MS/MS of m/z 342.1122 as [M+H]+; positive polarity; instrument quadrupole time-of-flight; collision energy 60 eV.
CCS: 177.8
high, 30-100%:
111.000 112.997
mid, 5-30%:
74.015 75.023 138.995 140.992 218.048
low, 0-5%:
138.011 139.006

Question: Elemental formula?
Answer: C17H16ClN5O
Question: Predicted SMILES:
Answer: Cc1cc(C)nc(-n2nc(C)cc2NC(=O)c2cccc(Cl)c2)n1
